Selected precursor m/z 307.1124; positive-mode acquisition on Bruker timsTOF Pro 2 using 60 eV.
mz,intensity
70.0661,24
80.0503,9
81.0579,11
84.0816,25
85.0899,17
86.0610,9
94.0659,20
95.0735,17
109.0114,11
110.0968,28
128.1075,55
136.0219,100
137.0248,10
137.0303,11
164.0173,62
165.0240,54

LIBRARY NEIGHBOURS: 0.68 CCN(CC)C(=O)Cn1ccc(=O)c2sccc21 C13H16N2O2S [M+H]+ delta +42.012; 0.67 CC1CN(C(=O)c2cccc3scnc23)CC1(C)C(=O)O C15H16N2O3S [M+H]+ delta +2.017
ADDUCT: [M+H]+
FORMULA: C15H18N2O3S
FRAGMENTS: 165.0240 C8H7NOS+; 164.0173 C8H6NOS+; 136.0219 C7H6NS+; 128.1075 C7H14NO+; 110.0968 C7H12N+
SMILES: CC1CN(C(=O)Cn2ccc(=O)c3sccc32)CC(C)O1
